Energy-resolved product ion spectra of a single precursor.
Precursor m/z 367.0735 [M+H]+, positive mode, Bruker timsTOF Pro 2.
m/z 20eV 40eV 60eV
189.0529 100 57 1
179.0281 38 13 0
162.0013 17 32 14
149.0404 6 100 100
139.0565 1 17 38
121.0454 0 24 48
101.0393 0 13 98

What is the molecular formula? C17H13F3N2O2S
Give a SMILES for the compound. CC(NC(=O)c1ccc2ncsc2c1)c1ccc(F)cc1OC(F)F
